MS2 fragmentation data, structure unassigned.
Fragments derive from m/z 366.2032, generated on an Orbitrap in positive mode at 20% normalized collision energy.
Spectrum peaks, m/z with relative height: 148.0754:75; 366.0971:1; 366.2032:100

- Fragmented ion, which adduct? [M+H]+
- What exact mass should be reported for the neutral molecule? 365.1964
- Which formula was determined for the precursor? C19H24N7O+
- Fragmentation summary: 148.0754 C9H10NO+
- What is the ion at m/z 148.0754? C9H10NO+
- Neutral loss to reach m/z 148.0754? C10H14N6
- Formula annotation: C19H23N7O
- Equivalents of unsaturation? 12
- Substructures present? amide; aniline nitrogen; benzene ring; piperazine; pyrimidine
- Deduced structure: Cc1cc(N2CCN(C(=O)c3ccc(N(C)C)cc3)CC2)nc2nncn12
- Can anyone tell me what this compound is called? N,N-DIMETHYL-4-(4-{5-METHYL-[1,2,4]TRIAZOLO[4,3-A]PYRIMIDIN-7-YL}PIPERAZINE-1-CARBONYL)ANILINE
